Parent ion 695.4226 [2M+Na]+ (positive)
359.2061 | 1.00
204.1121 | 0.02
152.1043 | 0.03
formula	C17H28N4O3
smiles	CC(NC(=O)NC1CCCCC1CO)c1nc(C2CCCC2)no1
instrument	Bruker timsTOF Pro 2
collision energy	40 eV
ccs	267.2
